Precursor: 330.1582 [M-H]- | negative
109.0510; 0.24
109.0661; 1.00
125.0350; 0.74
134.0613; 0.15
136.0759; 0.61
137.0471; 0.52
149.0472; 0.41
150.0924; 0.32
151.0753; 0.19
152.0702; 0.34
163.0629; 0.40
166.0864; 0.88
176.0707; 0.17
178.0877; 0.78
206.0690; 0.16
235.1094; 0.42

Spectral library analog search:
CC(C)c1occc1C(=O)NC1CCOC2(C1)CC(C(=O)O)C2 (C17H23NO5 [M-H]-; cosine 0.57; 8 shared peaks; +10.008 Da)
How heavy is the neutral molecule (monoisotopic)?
331.1644
What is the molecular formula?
C16H21N5O3
Structural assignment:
CCCc1occc1C(=O)N1Cc2nnc(C)n2CC1C(=O)NC
Instrument:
Bruker timsTOF Pro 2
CE:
40 eV
CCS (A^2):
187.4
